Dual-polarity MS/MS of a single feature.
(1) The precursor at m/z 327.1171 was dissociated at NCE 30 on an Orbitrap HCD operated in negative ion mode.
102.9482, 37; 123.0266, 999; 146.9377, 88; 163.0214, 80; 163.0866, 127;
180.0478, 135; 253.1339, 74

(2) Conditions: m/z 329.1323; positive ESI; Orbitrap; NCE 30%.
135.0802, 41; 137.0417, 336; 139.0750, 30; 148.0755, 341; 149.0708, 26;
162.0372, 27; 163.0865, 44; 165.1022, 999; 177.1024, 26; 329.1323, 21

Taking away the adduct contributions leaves 328.1244 from 327.1171 as [M-H]-, 328.1250 from 329.1323 as [M+H]+.
Deduce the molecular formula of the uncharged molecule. C18H20N2O2S
Annotate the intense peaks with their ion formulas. from the [M-H]- precursor, 180.0478 C9H10NOS-; 163.0866 C9H11N2O-; 163.0214 C9H7OS-; 123.0266 C7H7S-
Identify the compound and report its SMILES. COc1cc(C=NNC(=O)CSc2ccccc2C)ccc1C
